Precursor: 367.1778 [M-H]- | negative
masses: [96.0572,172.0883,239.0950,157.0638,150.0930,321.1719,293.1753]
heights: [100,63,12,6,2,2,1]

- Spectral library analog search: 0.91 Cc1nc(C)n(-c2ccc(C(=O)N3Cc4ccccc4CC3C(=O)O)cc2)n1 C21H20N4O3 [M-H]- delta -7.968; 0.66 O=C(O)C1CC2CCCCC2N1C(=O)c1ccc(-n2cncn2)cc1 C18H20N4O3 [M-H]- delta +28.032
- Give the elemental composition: C20H24N4O3
- Give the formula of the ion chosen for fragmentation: C20H23N4O3-
- Assign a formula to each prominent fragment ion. 239.0950 C13H11N4O-; 172.0883 C10H10N3-; 96.0572 C4H6N3-
- Deduced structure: Cc1nc(C)n(-c2ccc(C(=O)N3C(C(=O)O)CC4CCCCC43)cc2)n1
- Instrument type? Bruker timsTOF Pro 2
- Which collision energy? 60 eV
- Collision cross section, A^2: 196.3
